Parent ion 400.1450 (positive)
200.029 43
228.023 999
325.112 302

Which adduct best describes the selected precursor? [M+H]+. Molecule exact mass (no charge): 399.1365. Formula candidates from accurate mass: C15H24ClF2N3O5 (+1.2 ppm), C13H20F3N5O6 (+2.9 ppm), C19H21N5O3S (+3.0 ppm), C18H26ClF4NS (-8.4 ppm); 133 CHNOPSFCl formulas within 10 ppm. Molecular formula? C19H21N5O3S. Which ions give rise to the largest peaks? 325.112 C17H17N4OS+; 228.023 C11H6N3OS+; 200.029 C10H6N3S+. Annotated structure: c1ccc(-c2ccnc3c(C(=O)N4CCCCC4COC(=O)NC)cnn23)s1. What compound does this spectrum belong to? {1-[7-(thiophen-2-yl)pyrazolo[1,5-a]pyrimidine-3-carbonyl]piperidin-2-yl}methyl N-methylcarbamate. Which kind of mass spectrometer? Bruker timsTOF Pro 2. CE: 40 eV. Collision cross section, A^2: 188.9.
